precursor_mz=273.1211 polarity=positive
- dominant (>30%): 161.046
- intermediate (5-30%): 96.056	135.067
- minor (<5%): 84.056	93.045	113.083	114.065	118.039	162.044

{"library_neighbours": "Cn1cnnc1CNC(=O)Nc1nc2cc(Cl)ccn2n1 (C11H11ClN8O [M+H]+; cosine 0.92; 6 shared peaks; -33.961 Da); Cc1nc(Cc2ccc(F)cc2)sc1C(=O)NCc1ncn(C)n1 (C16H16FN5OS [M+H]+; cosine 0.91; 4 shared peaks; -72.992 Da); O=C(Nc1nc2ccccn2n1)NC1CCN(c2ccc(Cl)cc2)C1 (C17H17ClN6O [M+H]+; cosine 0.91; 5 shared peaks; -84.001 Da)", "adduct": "[M+H]+", "candidate_formulas": "C11H12N8O (+1.5 ppm), C6H12F4N8 (+6.3 ppm), C13H21ClN2S (+8.9 ppm), C7H18ClFN6O2 (-9.4 ppm); 25 CHNOPSFCl formulas within 10 ppm", "formula": "C11H12N8O", "fragments": "161.046 C7H5N4O+, 135.067 C6H7N4+, 96.056 C4H6N3+", "smiles": "Cc1n[nH]c(CNC(=O)Nc2nc3ccccn3n2)n1", "instrument": "Bruker timsTOF Pro 2", "collision_energy": "40 eV", "ccs": "163.5"}
